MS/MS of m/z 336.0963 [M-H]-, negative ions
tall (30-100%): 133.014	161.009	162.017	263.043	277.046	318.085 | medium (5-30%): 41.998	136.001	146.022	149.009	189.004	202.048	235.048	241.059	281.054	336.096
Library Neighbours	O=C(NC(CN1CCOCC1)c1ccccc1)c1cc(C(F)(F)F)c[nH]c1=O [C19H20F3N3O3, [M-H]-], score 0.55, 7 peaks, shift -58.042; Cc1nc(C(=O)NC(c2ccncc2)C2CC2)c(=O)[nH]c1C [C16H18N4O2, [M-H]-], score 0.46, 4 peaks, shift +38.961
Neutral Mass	337.1038
Formula	C16H14F3N3O2
Diagnostic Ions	41.998 = cyanate
Smiles	O=C(c1cc(C(F)(F)F)c[nH]c1=O)N(Cc1ccccn1)C1CC1
Instrument	Orbitrap ID-X
Collision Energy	45% (normalized)
